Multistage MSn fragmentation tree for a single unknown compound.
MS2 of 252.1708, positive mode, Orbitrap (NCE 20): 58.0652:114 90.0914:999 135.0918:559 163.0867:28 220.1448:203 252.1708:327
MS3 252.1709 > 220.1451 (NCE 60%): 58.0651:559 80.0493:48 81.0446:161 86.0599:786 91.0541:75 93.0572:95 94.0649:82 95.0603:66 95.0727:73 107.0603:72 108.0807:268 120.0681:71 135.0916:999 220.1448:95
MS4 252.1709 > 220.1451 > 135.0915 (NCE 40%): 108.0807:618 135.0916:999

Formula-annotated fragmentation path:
C13H22N3O2+ -(CH4O)-> C12H18N3O+ -(C4H7NO)-> C8H11N2+
Adduct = [M+H]+
Formula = C13H21N3O2
Smiles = COCCN(C)C(=O)C1CC(C)Cc2cn[nH]c21
